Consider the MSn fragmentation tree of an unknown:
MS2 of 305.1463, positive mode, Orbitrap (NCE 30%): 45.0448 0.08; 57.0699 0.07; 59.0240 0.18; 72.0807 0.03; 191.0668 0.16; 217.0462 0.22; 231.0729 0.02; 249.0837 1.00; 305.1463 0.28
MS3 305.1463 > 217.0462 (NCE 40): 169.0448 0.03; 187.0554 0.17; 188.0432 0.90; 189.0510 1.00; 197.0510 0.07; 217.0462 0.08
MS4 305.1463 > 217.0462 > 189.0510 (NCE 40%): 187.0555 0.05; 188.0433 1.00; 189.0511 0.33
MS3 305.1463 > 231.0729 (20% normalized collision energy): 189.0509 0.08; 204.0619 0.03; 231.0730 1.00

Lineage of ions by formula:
C17H19F2N2O+ -(C4H12N2)-> C13H7F2O+ -(CO)-> C12H7F2+
C17H19F2N2O+ -(C4H10O)-> C13H9F2N2+
1. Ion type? [M+H]+
2. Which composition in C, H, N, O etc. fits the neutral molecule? C17H18F2N2O
3. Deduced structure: CCCCNNC(=O)c1ccc(-c2cccc(F)c2F)cc1
